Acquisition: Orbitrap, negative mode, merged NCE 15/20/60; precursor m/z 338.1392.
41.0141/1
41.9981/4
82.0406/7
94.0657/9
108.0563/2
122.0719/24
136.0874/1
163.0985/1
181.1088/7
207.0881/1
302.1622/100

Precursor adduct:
[M+Cl]-
Formula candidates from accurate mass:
C7H23ClFN9O (0.0 ppm), C15H21N5O2 (+0.9 ppm), C15H29NOS2 (+2.4 ppm); 8 CHNOPSFCl formulas within 5 ppm
What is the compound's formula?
C15H21N5O2
What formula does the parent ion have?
C15H21ClN5O2-
Which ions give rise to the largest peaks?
302.1622 C15H20N5O2-; 122.0719 C6H8N3-; 94.0657 C6H8N-
Resolved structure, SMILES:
c1c(C)[nH]c(C(=O)NCC2CCC(c3n[nH]c(C)n3)O2)c1C
